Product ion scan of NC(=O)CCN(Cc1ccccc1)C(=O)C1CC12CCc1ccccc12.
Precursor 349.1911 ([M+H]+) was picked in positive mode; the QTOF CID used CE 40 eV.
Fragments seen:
               m/z Relative intensity         annotation
========================================================
            91.055                784              C7H7+
           115.055                 89              C9H7+
           120.082                265            C8H10N+
           127.055                 79             C10H7+
           128.063                501             C10H8+
           129.071                309             C10H9+
           143.087                947            C11H11+
           152.064                 49             C12H8+
           153.071                609             C12H9+
           162.092                 36          C10H12NO+
           171.082                999           C12H11O+
           179.119                 82         C10H15N2O+
